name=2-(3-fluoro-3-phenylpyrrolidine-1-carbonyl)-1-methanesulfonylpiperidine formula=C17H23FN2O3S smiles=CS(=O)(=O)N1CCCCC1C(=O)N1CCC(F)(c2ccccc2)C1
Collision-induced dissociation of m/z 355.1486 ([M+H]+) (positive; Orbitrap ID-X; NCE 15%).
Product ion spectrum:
146.0965	34	C10H12N+
162.0584	100	C6H12NO2S+
252.0692	4
335.1429	27	C17H23N2O3S+
355.1487	7	C17H24FN2O3S+
